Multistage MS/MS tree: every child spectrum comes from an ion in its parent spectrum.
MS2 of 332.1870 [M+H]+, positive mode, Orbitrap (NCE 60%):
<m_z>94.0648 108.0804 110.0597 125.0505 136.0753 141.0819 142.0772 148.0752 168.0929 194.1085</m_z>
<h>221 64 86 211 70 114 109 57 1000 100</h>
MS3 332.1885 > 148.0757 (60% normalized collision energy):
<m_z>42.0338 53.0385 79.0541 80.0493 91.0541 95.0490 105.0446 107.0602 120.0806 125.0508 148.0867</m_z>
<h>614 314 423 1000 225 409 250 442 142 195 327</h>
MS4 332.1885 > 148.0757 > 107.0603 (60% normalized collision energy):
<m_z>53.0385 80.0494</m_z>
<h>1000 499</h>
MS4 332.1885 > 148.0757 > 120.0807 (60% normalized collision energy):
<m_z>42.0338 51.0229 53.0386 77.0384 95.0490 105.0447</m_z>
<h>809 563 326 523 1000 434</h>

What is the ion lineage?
C17H23FN5O+ -(C8H13FN4)-> C9H10NO+ -(CO)-> C8H10N+
Formula: C17H22FN5O
Smiles: Cc1nc(C)c(F)c(N2CCN(Cc3ccn(C)c(=O)c3)CC2)n1
Name: 4-{[4-(5-fluoro-2,6-dimethylpyrimidin-4-yl)piperazin-1-yl]methyl}-1-methyl-1,2-dihydropyridin-2-one
